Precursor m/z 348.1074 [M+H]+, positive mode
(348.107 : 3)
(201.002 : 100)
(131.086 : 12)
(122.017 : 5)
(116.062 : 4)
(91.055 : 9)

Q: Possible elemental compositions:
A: C18H18FNO3S (+2.8 ppm), C9H23FN5O2PS2 (-3.9 ppm), C10H14F5N5O3 (-4.5 ppm), C11H22ClNO9 (+5.2 ppm), C16H18N3O4P (-9.7 ppm); 80 CHNOPSFCl formulas within 10 ppm
Q: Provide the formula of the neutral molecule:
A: C18H18FNO3S
Q: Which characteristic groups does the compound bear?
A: amide; sulfone; benzene ring; pyrrolidine; aryl fluoride
Q: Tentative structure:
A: CS(=O)(=O)c1ccc(F)c(C(=O)N2CCC(c3ccccc3)C2)c1
Q: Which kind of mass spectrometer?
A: Bruker timsTOF Pro 2
Q: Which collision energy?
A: 40 eV
Q: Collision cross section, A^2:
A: 183.3
